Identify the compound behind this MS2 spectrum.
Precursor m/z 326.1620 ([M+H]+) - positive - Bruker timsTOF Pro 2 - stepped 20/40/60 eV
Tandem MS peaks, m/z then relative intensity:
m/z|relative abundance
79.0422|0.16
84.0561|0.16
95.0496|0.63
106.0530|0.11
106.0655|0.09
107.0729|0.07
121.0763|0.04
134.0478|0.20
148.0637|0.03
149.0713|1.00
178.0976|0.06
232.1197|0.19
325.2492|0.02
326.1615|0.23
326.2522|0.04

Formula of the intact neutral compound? C17H19N5O2. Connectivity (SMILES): Cc1ccc(Cn2nccc2NC(=O)NC(C)c2ccncc2)o1.
